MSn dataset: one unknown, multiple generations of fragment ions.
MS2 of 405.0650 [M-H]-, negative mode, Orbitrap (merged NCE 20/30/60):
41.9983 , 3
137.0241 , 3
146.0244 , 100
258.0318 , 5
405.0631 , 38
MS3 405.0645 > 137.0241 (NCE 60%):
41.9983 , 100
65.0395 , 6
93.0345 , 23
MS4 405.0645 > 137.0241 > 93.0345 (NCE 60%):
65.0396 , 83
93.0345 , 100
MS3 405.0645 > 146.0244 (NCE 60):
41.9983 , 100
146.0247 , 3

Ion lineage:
C22H14ClN2O4- -(C14H10ClNO2)-> C8H4NO2-
- Identify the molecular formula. C22H15ClN2O4
- Which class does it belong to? Benzene and substituted derivatives / Anilides
- Candidate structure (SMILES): O=C(Nc1ccc(Cl)cc1CN1C(=O)c2ccccc2C1=O)c1ccccc1O
- State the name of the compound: CPPHA
